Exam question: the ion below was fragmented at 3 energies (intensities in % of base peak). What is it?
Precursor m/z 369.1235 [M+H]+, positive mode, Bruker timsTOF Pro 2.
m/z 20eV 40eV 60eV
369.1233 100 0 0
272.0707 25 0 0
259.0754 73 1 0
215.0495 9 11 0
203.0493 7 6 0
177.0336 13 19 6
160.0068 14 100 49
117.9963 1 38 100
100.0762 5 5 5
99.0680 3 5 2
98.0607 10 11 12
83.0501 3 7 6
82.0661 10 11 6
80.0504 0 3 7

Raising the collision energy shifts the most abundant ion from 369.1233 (C15H21N4O5S+) to 117.9963 (C3H4NO2S+).
FRAGMENTS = 272.0707 C10H14N3O4S+; 259.0754 C10H15N2O4S+; 215.0495 C8H11N2O3S+; 160.0068 C5H6NO3S+; 117.9963 C3H4NO2S+; 98.0607 C5H8NO+; 82.0661 C5H8N+
FORMULA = C15H20N4O5S
SMILES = Cc1noc(C)c1S(=O)(=O)NCC1CCC(c2nc(C3CC3)no2)O1
